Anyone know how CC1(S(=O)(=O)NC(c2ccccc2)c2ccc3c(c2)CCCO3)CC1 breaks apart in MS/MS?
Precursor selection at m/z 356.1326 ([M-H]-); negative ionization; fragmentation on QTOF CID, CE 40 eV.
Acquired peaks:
MAJOR (above 30% of base peak) at m/z 119.018 251.062 328.101 356.133.
MODERATE (5-30%) at m/z 133.066 160.077 256.044 302.086.
CCS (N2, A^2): 190.9
